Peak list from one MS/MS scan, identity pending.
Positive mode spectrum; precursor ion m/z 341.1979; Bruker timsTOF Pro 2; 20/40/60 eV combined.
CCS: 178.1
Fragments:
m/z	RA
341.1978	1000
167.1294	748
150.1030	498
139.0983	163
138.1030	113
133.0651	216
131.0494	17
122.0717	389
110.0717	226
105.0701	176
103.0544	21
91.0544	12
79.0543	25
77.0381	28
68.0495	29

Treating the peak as [M+H]+ leaves a neutral of 341.1979 - 1.0073 = 340.1906 Da.
Taking C19H24N4O2 from the 39 candidates at 10 ppm (+2.1 ppm error, RDBE 10).
So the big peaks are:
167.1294 C8H15N4+, loss of C11H10O2
150.1030 C8H12N3+, loss of C11H13NO2
139.0983 C6H11N4+, loss of C13H14O2
138.1030 C7H12N3+, loss of C12H13NO2
133.0651 C9H9O+, loss of C10H16N4O
122.0717 C6H8N3+, loss of C13H17NO2
110.0717 C5H8N3+, loss of C14H17NO2
105.0701 C8H9+, loss of C11H16N4O2
For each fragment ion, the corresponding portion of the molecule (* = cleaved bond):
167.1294 *NCc1nnc(C2CCC2)n1C
150.1030 *Cc1nnc(C2CCC2)n1C
138.1030 *c1nnc(C2CCC2)n1C
133.0651 *C1CCOc2ccccc21
Which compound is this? N-[(5-cyclobutyl-4-methyl-4H-1,2,4-triazol-3-yl)methyl]-2-(3,4-dihydro-2H-1-benzopyran-4-yl)acetamide, C19H24N4O2, SMILES n1nc(C2CCC2)n(C)c1CNC(=O)CC1CCOc2ccccc21.
